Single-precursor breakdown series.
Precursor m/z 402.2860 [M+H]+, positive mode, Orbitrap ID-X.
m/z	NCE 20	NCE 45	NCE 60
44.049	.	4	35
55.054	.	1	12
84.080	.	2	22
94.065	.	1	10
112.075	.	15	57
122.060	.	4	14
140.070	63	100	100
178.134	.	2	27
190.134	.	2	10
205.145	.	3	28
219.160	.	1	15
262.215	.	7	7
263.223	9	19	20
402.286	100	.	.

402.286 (C22H36N5O2+) rules the low-energy spectrum, and 140.070 (C7H10NO2+) rules the high-energy one.
Question: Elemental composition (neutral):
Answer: C22H35N5O2
Question: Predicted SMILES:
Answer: Cc1cc(CN(CC(C)C)C(=O)C2CCN(C)C(=O)C2)nc(N2CCCCC2)n1
